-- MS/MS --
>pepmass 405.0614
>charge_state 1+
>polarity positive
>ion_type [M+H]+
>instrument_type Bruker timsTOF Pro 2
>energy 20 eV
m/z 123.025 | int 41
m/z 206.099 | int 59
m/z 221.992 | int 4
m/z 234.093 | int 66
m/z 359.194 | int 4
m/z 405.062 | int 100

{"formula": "C19H18BrFN2O2", "smiles": "O=C(Nc1ccc(Br)cc1)C1CCN(C(=O)c2ccc(F)cc2)CC1"}
